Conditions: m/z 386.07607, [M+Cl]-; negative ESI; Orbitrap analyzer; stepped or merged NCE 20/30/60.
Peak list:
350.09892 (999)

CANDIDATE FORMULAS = C15H17N3O7 (+0.1 ppm), C13H19F2N3O4S (+0.7 ppm), C12H17F3N5O2P (-1.5 ppm), C9H23Cl2N5O5 (-2.7 ppm), C12H18FN3O8 (-3.2 ppm); 44 CHNOPSFCl formulas within 5 ppm
FORMULA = C13H19F2N3O4S
SMILES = C1C(CC(=O)O)CCCN1S(=O)(=O)c1c(C(F)F)c(C)nn1C
